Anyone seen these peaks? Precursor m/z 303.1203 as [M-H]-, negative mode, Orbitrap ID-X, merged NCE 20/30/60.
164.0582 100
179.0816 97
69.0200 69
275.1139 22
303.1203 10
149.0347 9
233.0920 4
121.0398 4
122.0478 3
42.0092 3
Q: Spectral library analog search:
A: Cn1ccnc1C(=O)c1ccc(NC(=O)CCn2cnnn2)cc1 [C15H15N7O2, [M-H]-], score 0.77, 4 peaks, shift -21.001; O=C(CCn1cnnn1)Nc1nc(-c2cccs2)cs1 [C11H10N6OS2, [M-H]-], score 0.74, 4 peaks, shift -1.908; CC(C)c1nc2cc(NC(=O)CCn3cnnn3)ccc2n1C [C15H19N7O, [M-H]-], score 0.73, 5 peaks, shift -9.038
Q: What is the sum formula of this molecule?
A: C13H16N6O3
Q: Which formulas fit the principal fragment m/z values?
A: 122.0478 C4H4N5-; 69.0200 CHN4-
Q: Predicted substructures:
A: amide, methoxy, benzene ring
Q: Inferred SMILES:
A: COc1ccc(NC(C)=O)cc1NC(=O)CCn1cnnn1
